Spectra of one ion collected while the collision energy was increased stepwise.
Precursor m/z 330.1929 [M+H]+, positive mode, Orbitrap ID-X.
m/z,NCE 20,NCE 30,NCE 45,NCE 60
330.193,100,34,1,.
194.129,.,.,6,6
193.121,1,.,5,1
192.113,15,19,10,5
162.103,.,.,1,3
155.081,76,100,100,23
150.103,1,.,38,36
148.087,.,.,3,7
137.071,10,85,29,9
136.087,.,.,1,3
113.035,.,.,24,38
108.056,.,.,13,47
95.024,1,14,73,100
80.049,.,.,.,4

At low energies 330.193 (C17H24N5O2+) dominates the spectrum; 95.024 (C4H3N2O+) does so at high energies.
- Annotated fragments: 192.113 C10H14N3O+, 150.103 C8H12N3+, 137.071 C7H9N2O+, 108.056 C5H6N3+, 95.024 C4H3N2O+
- Neutral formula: C17H23N5O2
- 2D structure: CC(C)n1ccc(C(=O)N(C)c2ccc(N3CCOCC3)nc2)n1
